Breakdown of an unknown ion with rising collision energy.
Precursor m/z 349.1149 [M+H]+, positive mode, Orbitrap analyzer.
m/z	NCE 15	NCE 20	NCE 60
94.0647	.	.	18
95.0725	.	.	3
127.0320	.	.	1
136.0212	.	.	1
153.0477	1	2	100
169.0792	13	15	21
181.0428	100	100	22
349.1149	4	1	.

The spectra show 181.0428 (C8H9N2OS+) as the strongest signal at low energy, with 153.0477 (C7H9N2S+) taking its place at high energy.
1. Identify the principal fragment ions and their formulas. 181.0428 C8H9N2OS+; 169.0792 C8H13N2S+; 153.0477 C7H9N2S+
2. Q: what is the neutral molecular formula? C16H20N4OS2
3. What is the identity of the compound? 2-[(4,6-dimethyl-2-pyrimidinyl)sulfanyl]-N-(6-methyl-4,5,6,7-tetrahydro-1,3-benzothiazol-2-yl)acetamide
4. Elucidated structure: Cc1cc(C)nc(SCC(=O)Nc2nc3c(s2)CC(C)CC3)n1
